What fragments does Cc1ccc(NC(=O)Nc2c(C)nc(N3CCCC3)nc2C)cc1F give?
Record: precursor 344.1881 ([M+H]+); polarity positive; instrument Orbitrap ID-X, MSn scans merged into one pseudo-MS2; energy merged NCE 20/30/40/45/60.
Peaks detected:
strong (>30%): 177.0771 [C8H9N4O+] 217.1085 [C11H13N4O+] 219.1240 [C11H15N4O+]
medium (5-30%): 186.1025 344.1870 [C18H23FN5O+]
weak (<5%): 55.0542 [C4H7+] 67.0290 104.0493 [C7H6N+] 131.0602 [C8H7N2+] 135.0552 [C7H7N2O+] 148.0504 [C7H6N3O+] 149.0707 [C8H9N2O+] 149.0821 [C7H9N4+] 165.0771 [C7H9N4O+] 193.1447 [C10H17N4+] 202.0849 [C10H10N4O+] 215.0929 [C11H11N4O+]
